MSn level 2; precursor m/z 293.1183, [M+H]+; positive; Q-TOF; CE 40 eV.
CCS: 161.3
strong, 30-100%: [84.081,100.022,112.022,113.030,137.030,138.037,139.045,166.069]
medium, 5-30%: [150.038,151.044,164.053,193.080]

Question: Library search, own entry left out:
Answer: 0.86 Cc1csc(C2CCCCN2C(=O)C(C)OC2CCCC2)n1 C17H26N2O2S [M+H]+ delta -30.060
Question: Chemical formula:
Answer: C12H16N6OS
Question: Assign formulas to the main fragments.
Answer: 166.069 C9H12NS+; 139.045 C7H9NS+; 138.037 C7H8NS+; 137.030 C7H7NS+; 113.030 C5H7NS+; 112.022 C5H6NS+; 100.022 C4H6NS+; 84.081 C5H10N+
Question: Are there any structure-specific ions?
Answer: 84.081 = tetrahydropyridinium (piperidine type)
Question: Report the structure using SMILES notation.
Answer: Cc1csc(C2CCCCN2C(=O)Cn2cnnn2)n1
